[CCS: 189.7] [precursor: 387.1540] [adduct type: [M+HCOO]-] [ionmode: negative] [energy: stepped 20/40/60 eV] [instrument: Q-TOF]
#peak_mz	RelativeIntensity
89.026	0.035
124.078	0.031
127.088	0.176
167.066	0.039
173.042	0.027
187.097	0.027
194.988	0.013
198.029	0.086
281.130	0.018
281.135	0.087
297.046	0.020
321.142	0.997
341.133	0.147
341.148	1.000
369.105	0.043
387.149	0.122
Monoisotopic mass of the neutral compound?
342.1555
Which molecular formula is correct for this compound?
C17H21F3N2O2
Interpreted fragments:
341.148 C17H20F3N2O2-; 321.142 C17H19F2N2O2-; 127.088 C6H11N2O-
Characteristic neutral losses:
CH2O2 (formic acid from the adduct) to 341.148
Give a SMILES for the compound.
CC(CC(=O)N1CCC(C(N)=O)CC1)c1ccc(C(F)(F)F)cc1
